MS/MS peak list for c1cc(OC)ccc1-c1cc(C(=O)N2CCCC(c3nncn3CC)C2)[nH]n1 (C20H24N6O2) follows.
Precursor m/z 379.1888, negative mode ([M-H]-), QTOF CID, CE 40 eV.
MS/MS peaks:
|| peak_mz || rel_int || Ion ||
|| 118.0302 || 44 ||  ||
|| 143.0255 || 6 ||  ||
|| 158.0489 || 29 ||  ||
|| 173.0727 || 9 || C10H9N2O- ||
|| 201.0545 || 17 ||  ||
|| 214.0615 || 3 || C11H8N3O2- ||
|| 215.0709 || 2 ||  ||
|| 216.0784 || 15 || C11H10N3O2- ||
|| 228.0779 || 4 || C12H10N3O2- ||
|| 364.1661 || 100 || C19H20N6O2- ||
|| 379.1893 || 7 || C20H23N6O2- ||
Ion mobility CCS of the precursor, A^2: 197.9
